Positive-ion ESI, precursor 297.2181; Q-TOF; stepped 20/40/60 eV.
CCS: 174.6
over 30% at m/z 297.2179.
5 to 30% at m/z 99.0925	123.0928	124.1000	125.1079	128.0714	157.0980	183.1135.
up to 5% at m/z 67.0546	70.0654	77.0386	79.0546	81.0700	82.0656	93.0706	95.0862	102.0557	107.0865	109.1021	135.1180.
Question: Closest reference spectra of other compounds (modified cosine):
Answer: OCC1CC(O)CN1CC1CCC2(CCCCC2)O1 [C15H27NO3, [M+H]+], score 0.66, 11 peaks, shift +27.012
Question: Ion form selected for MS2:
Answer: [M+H]+
Question: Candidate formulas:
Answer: C9H28N8OS (+0.5 ppm), C16H28N2O3 (+2.8 ppm), C14H25FN6 (-5.6 ppm), C10H29N6O2P (+6.3 ppm), C16H31ClF2 (+8.7 ppm); 11 CHNOPSFCl formulas within 10 ppm
Question: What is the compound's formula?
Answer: C16H28N2O3
Question: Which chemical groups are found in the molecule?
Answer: amide; alcohol; tertiary amine; piperazine
Question: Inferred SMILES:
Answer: O=C(CO)N1CCN(CC2CCC3(CCCCC3)O2)CC1
